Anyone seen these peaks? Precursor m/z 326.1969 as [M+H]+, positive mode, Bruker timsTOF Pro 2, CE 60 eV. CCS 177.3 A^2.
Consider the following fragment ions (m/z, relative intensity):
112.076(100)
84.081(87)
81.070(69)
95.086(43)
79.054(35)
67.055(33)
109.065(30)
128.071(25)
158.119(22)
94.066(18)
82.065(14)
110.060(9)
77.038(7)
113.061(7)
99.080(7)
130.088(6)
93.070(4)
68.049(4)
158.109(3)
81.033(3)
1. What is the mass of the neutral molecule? 325.1889
2. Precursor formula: C17H28NO5+
3. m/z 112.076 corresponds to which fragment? C6H10NO+
4. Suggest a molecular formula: C17H27NO5
5. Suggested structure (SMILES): CCOC(=O)C1CCN(C(=O)CC2(CC(=O)O)CCCC2)CC1
6. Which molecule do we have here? 2-(1-{2-[4-(ethoxycarbonyl)piperidin-1-yl]-2-oxoethyl}cyclopentyl)acetic acid
